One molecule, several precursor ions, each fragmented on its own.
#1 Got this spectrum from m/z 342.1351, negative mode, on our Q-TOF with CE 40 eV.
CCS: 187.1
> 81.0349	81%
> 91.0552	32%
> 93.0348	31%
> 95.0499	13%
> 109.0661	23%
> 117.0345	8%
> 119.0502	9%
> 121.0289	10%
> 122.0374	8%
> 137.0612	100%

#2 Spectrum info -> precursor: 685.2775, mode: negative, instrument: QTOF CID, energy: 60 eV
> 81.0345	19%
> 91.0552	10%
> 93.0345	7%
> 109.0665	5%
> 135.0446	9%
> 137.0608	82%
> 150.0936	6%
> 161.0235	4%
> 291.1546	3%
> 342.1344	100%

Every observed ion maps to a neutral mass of 343.1424 from 342.1351 as [M-H]-; 343.1424 from 685.2775 as [2M-H]-.
- Molecular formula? C19H21NO5
- Assign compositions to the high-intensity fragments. from the [M-H]- precursor, 137.0612 C8H9O2-; 109.0661 C7H9O-; 93.0348 C6H5O-; 91.0552 C7H7-; 81.0349 C5H5O-
- SMILES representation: CCc1ccc(C2COCCN2C(=O)Cc2cccc(C(=O)O)c2)o1
